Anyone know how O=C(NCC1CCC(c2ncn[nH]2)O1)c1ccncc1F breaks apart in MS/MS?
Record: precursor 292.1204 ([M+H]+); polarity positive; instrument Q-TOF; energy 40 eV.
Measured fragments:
strong (>30%): 124.0201 134.0722
medium (5-30%): 96.0254 98.0366 107.0612 108.0569 122.0722 152.0829
Collision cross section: 166.2
